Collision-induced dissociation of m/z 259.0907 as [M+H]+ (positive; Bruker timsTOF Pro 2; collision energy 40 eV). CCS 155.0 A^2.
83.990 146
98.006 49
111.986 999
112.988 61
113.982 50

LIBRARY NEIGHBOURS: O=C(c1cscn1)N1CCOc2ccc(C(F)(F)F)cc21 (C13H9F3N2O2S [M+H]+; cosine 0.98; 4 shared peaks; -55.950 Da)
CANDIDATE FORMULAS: C10H17ClF2O3 (0.0 ppm), C14H14N2OS (+2.9 ppm), C19H11F (-4.1 ppm), C8H16F2N2O3S (-6.0 ppm), C8H14ClF3N4 (-9.6 ppm); 27 CHNOPSFCl formulas within 10 ppm
FORMULA: C14H14N2OS
FRAGMENTS: 111.986 C4H2NOS+, 83.990 C3H2NS+
SMILES: c1nc(C(=O)Nc2ccccc2CCC=C)cs1
